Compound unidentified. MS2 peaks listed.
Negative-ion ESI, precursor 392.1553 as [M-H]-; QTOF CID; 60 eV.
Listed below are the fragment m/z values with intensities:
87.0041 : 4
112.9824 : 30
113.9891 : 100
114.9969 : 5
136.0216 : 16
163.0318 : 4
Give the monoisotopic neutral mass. 393.1623. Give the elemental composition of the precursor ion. C21H22N5OS-. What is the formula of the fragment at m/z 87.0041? C2H3N2S-. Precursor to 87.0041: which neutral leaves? C19H19N3O. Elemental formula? C21H23N5OS. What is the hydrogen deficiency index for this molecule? 13. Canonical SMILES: O=C(NCc1nnc(-c2ccccc2)s1)N1CCCCCC1c1ccncc1.
